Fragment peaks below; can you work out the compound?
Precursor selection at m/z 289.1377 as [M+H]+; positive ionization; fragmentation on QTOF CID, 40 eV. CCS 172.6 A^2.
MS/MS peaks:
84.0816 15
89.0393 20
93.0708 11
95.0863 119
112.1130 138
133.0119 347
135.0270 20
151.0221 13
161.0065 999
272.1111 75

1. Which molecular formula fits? C16H20N2OS
2. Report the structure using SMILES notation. CC(N)C1CCCCN1C(=O)c1ccc2sccc2c1
